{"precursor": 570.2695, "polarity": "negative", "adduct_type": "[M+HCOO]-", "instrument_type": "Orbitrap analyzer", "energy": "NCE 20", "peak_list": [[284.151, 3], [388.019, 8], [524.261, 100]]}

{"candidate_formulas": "C21H38F3N7O3S (+0.8 ppm), C19H40F5N7S2 (+1.2 ppm), C26H41ClFN5OS (+1.6 ppm), C26H35N7O5 (+2.5 ppm), C27H42ClFN3O2P (+4.9 ppm); 98 CHNOPSFCl formulas within 5 ppm", "formula": "C26H35N7O5", "fragments": "524.261 C26H34N7O5-", "neutral_losses": "CH2O2 (formic acid from the adduct) to 524.261", "rdbe": "13", "name": "DTP3", "smiles": "CC(=O)NC(Cc1ccc(O)cc1)C(=O)NC(CCCN=C(N)N)C(=O)NC(Cc1ccccc1)C(N)=O"}
